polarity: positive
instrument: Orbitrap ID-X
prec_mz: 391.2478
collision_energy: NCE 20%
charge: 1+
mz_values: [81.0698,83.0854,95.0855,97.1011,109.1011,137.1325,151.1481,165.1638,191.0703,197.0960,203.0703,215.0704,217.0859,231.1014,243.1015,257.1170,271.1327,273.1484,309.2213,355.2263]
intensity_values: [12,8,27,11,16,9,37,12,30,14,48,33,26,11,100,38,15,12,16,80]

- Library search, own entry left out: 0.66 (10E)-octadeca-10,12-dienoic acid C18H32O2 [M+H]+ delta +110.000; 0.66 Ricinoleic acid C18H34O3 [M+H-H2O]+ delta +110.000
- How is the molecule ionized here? [M+H]+
- Monoisotopic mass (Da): 390.2406
- What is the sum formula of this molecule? C23H34O5
- Which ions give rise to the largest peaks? 355.2263 C23H31O3+; 243.1015 C15H15O3+; 203.0703 C12H11O3+
- Tentative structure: CCCCCC(O)CCC1C(O)CC2Cc3c(cccc3OCC(=O)O)CC21
- Best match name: Treprostinil
